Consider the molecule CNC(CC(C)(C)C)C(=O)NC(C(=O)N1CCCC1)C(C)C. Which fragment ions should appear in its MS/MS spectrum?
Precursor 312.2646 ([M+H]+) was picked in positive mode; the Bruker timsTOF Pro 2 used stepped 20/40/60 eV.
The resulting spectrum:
72.0809 / 37; 114.1280 / 100; 171.1496 / 22; 213.1968 / 13; 241.1916 / 18; 312.2647 / 13
